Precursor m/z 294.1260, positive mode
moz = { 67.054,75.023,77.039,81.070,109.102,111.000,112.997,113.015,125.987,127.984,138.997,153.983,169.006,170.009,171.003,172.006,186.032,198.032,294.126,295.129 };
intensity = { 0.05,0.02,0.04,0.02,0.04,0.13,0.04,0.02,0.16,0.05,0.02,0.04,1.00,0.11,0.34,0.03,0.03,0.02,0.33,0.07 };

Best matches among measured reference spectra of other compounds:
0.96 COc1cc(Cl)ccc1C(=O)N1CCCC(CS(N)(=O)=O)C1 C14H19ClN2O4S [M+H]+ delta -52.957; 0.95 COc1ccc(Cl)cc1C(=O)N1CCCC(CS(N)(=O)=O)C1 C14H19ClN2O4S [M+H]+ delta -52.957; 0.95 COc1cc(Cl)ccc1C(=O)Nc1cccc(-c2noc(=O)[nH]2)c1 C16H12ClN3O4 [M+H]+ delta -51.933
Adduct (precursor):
[M+H-H2O]+
State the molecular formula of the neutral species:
C16H22ClNO3
Interpreted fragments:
186.032 C8H9ClNO2+; 169.006 C8H6ClO2+; 153.983 C7H3ClO2+; 125.987 C6H3ClO+; 111.000 C6H4Cl+; 109.102 C8H13+; 77.039 C6H5+; 67.054 C5H7+
Characteristic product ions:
77.039 = phenyl
Elucidated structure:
c1(C(=O)NCC2(O)CCCCCC2)ccc(Cl)cc1OC
What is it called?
4-chloro-N-[(1-hydroxycycloheptyl)methyl]-2-methoxybenzamide
Instrument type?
Bruker timsTOF Pro 2
Which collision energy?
stepped 20/40/60 eV
CCS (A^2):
170.8
